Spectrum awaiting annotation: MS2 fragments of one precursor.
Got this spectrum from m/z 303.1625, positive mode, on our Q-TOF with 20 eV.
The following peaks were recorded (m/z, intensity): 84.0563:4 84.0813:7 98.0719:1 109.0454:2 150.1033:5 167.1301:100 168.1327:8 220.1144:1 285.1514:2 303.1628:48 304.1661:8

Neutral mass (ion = [M+H]+): 303.1625 - 1.0073 = 302.1552 Da.
Mass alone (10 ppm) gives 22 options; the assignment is C16H19FN4O, error +3.1 ppm, RDBE 9.
My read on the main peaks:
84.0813 C5H10N+, loss of C11H10FN3O; tetrahydropyridinium (piperidine type)
84.0563 C3H6N3+, loss of C13H14FNO
Give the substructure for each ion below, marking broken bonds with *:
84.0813 *C1CCCCN1*
84.0563 *c1n[nH]c(C)n1
Hit: 2-(2-fluorophenyl)-1-[2-(5-methyl-1H-1,2,4-triazol-3-yl)piperidin-1-yl]ethan-1-one, C16H19FN4O, n1[nH]c(C)nc1C1CCCCN1C(=O)Cc1ccccc1F
